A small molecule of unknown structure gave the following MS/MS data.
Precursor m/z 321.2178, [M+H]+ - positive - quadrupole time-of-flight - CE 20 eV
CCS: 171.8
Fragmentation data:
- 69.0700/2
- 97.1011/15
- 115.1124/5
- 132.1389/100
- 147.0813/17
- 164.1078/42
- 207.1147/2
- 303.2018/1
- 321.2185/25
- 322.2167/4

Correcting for [M+H]+, the parent compound comes out at 321.2178 - 1.0073 = 320.2105 Da.
Against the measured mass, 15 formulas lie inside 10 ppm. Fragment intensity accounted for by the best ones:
C11H28N8OS -0.5 ppm, 66%
C18H28N2O3 +1.7 ppm, 97%
C15H29FN2O4 -1.9 ppm, 66%
C13H29ClN6O +4.3 ppm, 66%
C12H29N6O2P +4.9 ppm, 65%
Fragment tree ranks C18H28N2O3 first (+1.7 ppm, RDBE 6).
Main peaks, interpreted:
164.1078 C10H14NO+, loss of C8H15NO2
147.0813 C10H11O+, loss of C8H18N2O2
132.1389 C7H18NO+, loss of C11H11NO2
115.1124 C7H15O+, loss of C11H14N2O2
97.1011 C7H13+, loss of C11H16N2O3
Portions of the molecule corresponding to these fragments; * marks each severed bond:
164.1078 *NC(C)C1COc2ccccc21
147.0813 *C(C)C1COc2ccccc21
132.1389 *NC(CCO)C(C)(C)C
115.1124 *C(CCO)C(C)(C)C
Pretty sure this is 1-[1-(2,3-dihydro-1-benzofuran-3-yl)ethyl]-3-(1-hydroxy-4,4-dimethylpentan-3-yl)urea, C18H28N2O3, SMILES CC(NC(=O)NC(CCO)C(C)(C)C)C1COc2ccccc21.
